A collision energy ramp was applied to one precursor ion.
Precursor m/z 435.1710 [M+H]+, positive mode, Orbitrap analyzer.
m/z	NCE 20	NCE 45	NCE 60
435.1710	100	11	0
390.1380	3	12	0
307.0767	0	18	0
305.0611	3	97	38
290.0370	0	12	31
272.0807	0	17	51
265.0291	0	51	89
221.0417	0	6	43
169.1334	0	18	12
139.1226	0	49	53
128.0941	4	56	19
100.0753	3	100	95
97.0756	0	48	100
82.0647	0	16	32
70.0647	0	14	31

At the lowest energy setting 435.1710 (C23H26F3N2OS+) is the base peak; at the highest, 97.0756 (C5H9N2+) is.
Question: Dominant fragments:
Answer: 390.1380 C21H21F3N2S+; 307.0767 C17H14F3S+; 305.0611 C17H12F3S+; 290.0370 C16H9F3S+; 272.0807 C17H11F3+; 265.0291 C14H8F3S+; 221.0417 C15H9S+; 169.1334 C9H17N2O+
Question: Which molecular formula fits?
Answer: C23H25F3N2OS
Question: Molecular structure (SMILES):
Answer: OCCN1CCN(CCC=C2c3ccccc3Sc3ccc(C(F)(F)F)cc32)CC1
Question: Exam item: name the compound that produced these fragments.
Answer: Flupenthixol
